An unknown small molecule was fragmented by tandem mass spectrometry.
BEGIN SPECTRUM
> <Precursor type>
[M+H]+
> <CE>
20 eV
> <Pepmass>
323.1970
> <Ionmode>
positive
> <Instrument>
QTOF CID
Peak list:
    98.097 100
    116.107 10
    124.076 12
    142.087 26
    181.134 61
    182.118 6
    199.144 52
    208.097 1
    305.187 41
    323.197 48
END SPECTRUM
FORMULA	C17H26N2O4
SMILES	COc1ccc(OC(C)CNC(=O)N2CCCC(C)(O)C2)cc1
